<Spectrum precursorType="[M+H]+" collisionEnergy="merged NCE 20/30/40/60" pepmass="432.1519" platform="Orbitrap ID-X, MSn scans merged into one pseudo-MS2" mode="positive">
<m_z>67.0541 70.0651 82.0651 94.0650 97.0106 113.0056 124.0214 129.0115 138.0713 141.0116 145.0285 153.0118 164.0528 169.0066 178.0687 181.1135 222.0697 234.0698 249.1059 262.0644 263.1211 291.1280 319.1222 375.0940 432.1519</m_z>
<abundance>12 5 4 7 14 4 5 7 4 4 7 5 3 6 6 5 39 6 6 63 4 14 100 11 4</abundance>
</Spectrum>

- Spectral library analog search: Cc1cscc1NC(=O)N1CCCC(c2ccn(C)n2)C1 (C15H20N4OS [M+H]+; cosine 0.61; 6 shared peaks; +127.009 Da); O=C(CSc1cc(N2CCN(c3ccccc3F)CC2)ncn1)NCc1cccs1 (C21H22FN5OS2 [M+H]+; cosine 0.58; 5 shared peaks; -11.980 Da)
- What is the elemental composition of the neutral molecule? C20H25N5O2S2
- Exercise: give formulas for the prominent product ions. 319.1222 C15H19N4O2S+, 291.1280 C14H19N4OS+, 262.0644 C12H12N3O2S+, 222.0697 C10H12N3OS+, 97.0106 C5H5S+
- For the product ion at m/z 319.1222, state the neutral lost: C5H7NS
- Structure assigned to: N-CYCLOPROPYL-1-{6-[({[(THIOPHEN-2-YL)METHYL]CARBAMOYL}METHYL)SULFANYL]PYRIDAZIN-3-YL}PIPERIDINE-3-CARBOXAMIDE
- Enter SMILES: O=C(CSc1ccc(N2CCCC(C(=O)NC3CC3)C2)nn1)NCc1cccs1
